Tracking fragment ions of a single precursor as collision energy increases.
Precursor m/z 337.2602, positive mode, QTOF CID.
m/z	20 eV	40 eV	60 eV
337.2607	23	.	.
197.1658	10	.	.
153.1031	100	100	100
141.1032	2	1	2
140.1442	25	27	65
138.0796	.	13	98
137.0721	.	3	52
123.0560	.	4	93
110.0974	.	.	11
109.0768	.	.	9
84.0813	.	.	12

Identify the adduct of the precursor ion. [M+H]+. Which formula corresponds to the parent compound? C18H32N4O2. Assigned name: N-[(3-ethyl-5-methoxy-1-methyl-1H-pyrazol-4-yl)methyl]-3-methyl-2-(piperidin-1-yl)butanamide. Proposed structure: CCc1nn(C)c(OC)c1CNC(=O)C(C(C)C)N1CCCCC1.
